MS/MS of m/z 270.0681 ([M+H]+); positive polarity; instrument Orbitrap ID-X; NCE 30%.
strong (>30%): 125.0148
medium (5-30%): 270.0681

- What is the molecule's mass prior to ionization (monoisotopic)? 269.0607
- Formulas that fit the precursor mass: C16H12ClNO (+0.3 ppm), C9H11F4N3S (-0.6 ppm), C14H8FN3O2 (+2.9 ppm); 13 CHNOPSFCl formulas within 5 ppm
- Molecular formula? C16H12ClNO
- Peak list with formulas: 125.0148 C7H6Cl+
- Calculate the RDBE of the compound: 11
- Class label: Indoles and derivatives / N-alkylindoles
- Which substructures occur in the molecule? aldehyde, benzene ring, indole, aryl chloride
- What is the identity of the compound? Oncrasin-1
- Suggested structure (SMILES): O=Cc1cn(Cc2ccc(Cl)cc2)c2ccccc12
